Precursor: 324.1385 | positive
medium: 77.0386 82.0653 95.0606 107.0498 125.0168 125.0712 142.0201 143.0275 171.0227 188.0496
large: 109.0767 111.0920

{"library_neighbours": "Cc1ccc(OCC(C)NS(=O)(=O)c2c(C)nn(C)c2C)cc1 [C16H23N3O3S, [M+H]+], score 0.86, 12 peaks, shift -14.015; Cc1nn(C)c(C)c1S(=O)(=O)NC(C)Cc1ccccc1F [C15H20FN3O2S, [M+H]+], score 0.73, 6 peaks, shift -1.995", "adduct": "[M+H]+", "formula": "C15H21N3O3S", "precursor_ion": "C15H22N3O3S+", "fragments": "111.0920 C6H11N2+; 109.0767 C6H9N2+; 95.0606 C5H7N2+", "rdbe": "7", "smiles": "Cc1nn(C)c(C)c1S(=O)(=O)NC(C)COc1ccccc1", "instrument": "Bruker timsTOF Pro 2", "collision_energy": "60 eV", "ccs": "166.6"}
